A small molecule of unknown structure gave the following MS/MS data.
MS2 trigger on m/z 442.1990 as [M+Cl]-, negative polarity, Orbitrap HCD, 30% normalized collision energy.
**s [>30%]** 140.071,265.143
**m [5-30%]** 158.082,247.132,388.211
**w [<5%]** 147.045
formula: C22H33NO6
smiles: CC(=O)NC(C(=O)OC1CCC(C)(C)C2CC=C3C(=O)OCC3(O)C12C)C(C)C
name: Berkedrimane B
reported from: Penicillium solitum
